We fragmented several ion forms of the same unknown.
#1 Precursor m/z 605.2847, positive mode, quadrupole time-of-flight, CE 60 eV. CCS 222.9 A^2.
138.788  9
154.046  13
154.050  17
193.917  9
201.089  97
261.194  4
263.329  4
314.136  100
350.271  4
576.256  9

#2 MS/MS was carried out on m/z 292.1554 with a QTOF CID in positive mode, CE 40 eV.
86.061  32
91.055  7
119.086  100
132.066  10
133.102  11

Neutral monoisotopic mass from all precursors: 291.1477 from 605.2847 as [2M+Na]+; 291.1481 from 292.1554 as [M+H]+.
Q: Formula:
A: C16H21NO4
Q: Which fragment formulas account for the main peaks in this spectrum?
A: from the [2M+Na]+ precursor, 314.136 C16H21NNaO4+, 154.050 C7H8NO3+, 154.046 C5H9NNaO3+
Q: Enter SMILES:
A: Cc1ccc(CCC(=O)N2CCOCC2C(=O)O)c(C)c1
